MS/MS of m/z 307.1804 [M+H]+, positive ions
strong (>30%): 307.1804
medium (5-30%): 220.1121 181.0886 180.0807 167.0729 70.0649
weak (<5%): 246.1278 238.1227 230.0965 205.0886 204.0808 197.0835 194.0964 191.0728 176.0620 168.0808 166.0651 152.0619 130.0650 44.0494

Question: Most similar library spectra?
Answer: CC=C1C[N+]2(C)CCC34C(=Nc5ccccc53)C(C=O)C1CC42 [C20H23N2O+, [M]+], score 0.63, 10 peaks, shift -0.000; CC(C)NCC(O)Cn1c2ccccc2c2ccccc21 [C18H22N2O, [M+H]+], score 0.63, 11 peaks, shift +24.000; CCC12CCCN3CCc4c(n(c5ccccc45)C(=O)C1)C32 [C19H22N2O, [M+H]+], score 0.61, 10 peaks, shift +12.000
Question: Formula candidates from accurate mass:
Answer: C20H22N2O (-0.3 ppm), C10H20F2N8O (+1.0 ppm), C12H24ClFN6 (-1.2 ppm), C12H26N4O3S (+1.8 ppm), C7H21F3N8O2 (-2.7 ppm); 9 CHNOPSFCl formulas within 5 ppm
Question: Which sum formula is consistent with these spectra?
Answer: C20H22N2O
Question: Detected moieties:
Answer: tertiary amine, benzene ring, piperidine
Question: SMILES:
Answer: C=CC12CN(C)C3CC14C(=Nc1ccccc14)C1CC2C3CO1
Question: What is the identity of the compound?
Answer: Koumine
Question: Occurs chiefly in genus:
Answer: Gelsemium
Question: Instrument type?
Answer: Orbitrap ID-X, MSn scans merged into one pseudo-MS2
Question: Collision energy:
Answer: stepped or merged NCE 20/40/60
